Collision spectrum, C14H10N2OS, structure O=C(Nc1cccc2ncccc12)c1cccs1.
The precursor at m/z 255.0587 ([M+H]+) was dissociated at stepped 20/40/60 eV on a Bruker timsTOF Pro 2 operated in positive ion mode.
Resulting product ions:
{82.9953, 8}
{110.9906, 71}
{117.0580, 21}
{144.0690, 20}
{145.0759, 13}
{146.0609, 19}
{171.0561, 20}
{255.0590, 100}
Ion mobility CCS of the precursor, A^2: 157.6
